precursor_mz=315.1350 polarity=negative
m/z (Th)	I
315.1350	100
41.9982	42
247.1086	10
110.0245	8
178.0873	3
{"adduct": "[M-H]-", "formula": "C17H20N2O4", "rdbe": "9", "name": "N-{2-[(3-propoxybenzoyl)amino]ethyl}-2-furamide", "smiles": "CCCOc1cccc(C(=O)NCCNC(=O)c2ccco2)c1", "instrument": "Orbitrap ID-X", "collision_energy": "NCE 20"}
